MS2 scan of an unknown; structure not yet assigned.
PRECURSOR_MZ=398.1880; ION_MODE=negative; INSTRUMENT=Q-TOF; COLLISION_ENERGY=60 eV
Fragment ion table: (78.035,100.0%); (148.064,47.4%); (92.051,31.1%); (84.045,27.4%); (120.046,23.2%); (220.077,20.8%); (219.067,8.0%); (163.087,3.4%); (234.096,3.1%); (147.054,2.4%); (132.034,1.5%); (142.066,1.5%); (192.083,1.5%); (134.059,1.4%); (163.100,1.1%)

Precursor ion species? [M-H]-. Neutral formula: C25H25N3O2. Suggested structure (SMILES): COc1ccc(-c2[nH]c3ccccc3c2CCC(=O)NC(C)c2ccncc2)cc1.
